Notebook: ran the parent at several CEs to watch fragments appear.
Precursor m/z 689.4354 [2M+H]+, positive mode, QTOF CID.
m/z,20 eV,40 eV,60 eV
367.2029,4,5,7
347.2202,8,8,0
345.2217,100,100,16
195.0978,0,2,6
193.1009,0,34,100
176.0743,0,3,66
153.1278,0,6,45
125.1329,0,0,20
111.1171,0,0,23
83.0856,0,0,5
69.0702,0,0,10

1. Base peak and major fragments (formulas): 176.0743 C7H14NO2S+; 153.1278 C10H17O+; 125.1329 C9H17+; 111.1171 C8H15+; 69.0702 C5H9+
2. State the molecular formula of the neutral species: C17H32N2O3S
3. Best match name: 2-(2,2-dimethylcyclohexyl)-N-[(1-methanesulfonylpiperidin-4-yl)methyl]acetamide
4. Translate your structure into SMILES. CC1(C)CCCCC1CC(=O)NCC1CCN(S(C)(=O)=O)CC1
